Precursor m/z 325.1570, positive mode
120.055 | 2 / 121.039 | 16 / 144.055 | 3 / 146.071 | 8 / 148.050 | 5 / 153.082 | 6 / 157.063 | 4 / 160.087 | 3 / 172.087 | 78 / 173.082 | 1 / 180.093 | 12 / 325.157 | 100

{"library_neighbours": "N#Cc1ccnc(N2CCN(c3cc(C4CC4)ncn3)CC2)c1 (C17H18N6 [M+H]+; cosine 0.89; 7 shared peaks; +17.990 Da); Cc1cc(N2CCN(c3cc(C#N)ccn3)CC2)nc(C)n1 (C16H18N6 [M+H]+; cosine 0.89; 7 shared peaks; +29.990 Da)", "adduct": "[M+H]+", "candidate_formulas": "C13H22F2N2O5 (+0.1 ppm), C17H17FN6 (-0.5 ppm), C9H21FN8O2S (+1.5 ppm), C14H23F3N2OS (+4.3 ppm), C12H26ClN4O2P (+4.7 ppm); 20 CHNOPSFCl formulas within 5 ppm", "formula": "C17H17FN6", "smiles": "N#Cc1cccc(N2CCN(c3ncnc(C4CC4)c3F)CC2)n1", "instrument": "Orbitrap ID-X", "collision_energy": "merged NCE 20/45/60"}
